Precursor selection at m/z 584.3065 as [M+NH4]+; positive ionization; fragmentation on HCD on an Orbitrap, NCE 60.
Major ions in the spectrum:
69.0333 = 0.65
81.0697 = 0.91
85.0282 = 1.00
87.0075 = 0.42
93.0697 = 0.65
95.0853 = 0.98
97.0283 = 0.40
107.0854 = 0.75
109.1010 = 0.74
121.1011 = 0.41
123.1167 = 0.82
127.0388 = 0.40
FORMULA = C29H42O11
GROUPS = carboxylic acid, ester, lactone, alcohol, glycoside
SMILES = C=C1CCC2C(C)(COC3OC(COC(=O)CC(=O)O)C(O)C(O)C3O)CCCC2(C)C1CCC1=CCOC1=O
